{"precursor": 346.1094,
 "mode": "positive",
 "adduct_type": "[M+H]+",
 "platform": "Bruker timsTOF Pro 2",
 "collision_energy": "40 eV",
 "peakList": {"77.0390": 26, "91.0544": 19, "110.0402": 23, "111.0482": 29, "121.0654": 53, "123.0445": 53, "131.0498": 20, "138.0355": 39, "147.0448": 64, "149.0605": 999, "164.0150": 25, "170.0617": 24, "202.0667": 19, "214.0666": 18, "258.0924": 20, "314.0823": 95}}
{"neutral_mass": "345.1013", "precursor_ion": "C18H17FNO5+", "fragments": "314.0823 C17H13FNO4+; 138.0355 C7H5FNO+; 123.0445 C7H7O2+; 121.0654 C8H9O+", "neutral_losses": "CH4O (methanol) to 314.0823", "diagnostic_ions": "77.0390 = phenyl", "formula": "C18H16FNO5", "rdbe": "11", "groups": "ester, amide, methoxy, benzene ring, aryl fluoride", "smiles": "COC(=O)c1cc(NC(=O)Cc2ccc3c(c2)OCCO3)ccc1F"}
